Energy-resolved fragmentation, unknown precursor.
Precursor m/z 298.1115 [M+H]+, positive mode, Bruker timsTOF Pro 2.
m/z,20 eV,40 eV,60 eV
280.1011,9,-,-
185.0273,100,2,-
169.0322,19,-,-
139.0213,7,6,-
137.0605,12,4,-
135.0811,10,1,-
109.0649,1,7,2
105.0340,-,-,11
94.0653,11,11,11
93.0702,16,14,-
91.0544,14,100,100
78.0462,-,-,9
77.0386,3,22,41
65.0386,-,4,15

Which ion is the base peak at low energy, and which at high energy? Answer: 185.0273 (C8H9O3S+) and 91.0544 (C7H7+), respectively.
1. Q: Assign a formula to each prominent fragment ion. 185.0273 C8H9O3S+; 169.0322 C8H9O2S+; 105.0340 C7H5O+; 94.0653 C6H8N+; 93.0702 C7H9+; 91.0544 C7H7+; 77.0386 C6H5+; 65.0386 C5H5+
2. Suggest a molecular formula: C14H19NO4S
3. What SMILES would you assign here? COc1ccc(C)cc1S(=O)(=O)N1CC(O)(C2CC2)C1
